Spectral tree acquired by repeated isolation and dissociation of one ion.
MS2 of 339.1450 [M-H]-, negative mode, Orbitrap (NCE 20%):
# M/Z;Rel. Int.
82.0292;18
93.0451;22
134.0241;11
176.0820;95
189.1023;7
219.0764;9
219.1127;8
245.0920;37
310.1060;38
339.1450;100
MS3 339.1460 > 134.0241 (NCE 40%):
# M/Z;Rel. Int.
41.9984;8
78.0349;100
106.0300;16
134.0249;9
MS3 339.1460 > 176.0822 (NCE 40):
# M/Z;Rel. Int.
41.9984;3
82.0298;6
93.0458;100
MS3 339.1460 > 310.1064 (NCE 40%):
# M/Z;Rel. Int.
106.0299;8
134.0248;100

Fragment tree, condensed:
C18H19N4O3- -(C11H15N3O)-> C7H4NO2-
C18H19N4O3- -(C9H9NO2)-> C9H10N3O-
C18H19N4O3- -(C2H5)-> C16H14N4O3-
{"formula": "C18H20N4O3", "smiles": "CCOc1ccc(NC(=O)N2CCN(c3cccnc3)C(=O)C2)cc1"}
